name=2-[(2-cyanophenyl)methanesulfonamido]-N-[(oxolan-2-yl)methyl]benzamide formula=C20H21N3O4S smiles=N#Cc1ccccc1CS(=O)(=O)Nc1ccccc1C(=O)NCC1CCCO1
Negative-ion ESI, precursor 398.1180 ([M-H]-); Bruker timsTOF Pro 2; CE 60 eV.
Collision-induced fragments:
LARGE: 92.0506, 117.0463, 145.0409. MEDIUM: 102.0348, 132.0318, 135.0565, 161.0718, 183.0923, 201.1024, 217.0986, 219.1131. SMALL: 90.0354, 116.0492, 118.0292, 120.0450, 131.0401, 157.0541, 159.0564, 171.0519, 189.1045.
